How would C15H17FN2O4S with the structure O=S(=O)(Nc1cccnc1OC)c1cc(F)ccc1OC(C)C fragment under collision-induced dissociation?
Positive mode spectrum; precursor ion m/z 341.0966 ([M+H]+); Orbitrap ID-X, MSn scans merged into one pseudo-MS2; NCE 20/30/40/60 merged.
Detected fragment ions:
#m/z|height|label
54.034|24|
55.042|24|
79.042|21|C5H5N+
81.045|11|C4H5N2+
82.052|41|C4H6N2+
107.036|14|C6H5NO+
110.047|100|C5H6N2O+
123.055|14|C6H7N2O+
124.063|29|C6H8N2O+
125.071|93|C6H9N2O+
299.050|25|C12H12FN2O4S+
341.097|20|C15H18FN2O4S+
